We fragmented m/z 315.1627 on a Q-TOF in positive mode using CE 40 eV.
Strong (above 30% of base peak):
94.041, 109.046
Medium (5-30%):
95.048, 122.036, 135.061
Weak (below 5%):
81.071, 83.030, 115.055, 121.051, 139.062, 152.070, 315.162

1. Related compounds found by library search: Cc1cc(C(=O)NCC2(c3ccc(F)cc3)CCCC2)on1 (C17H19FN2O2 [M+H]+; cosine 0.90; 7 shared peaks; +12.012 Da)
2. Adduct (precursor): [M+H]+
3. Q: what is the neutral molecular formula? C17H19FN4O
4. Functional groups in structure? amide, benzene ring, aryl fluoride
5. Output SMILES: Nc1nccnc1C(=O)NCC1(c2ccc(F)cc2)CCCC1
